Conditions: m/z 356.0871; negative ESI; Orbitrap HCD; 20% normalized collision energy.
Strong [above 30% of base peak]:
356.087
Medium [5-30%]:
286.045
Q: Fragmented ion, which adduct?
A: [M-H]-
Q: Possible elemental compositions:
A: C9H20Cl2F3N5O2 (-0.7 ppm), C18H16FN3O2S (-1.0 ppm), C12H15F4N3O5 (-1.1 ppm), C11H21F5NO2PS (-2.0 ppm), C13H11N9O4 (+2.7 ppm); 53 CHNOPSFCl formulas within 5 ppm
Q: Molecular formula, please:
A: C18H16FN3O2S
Q: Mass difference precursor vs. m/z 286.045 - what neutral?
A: C4H6O
Q: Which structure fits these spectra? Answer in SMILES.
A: CCCC(=O)Nc1nc2ccc(NC(=O)c3ccccc3F)cc2s1
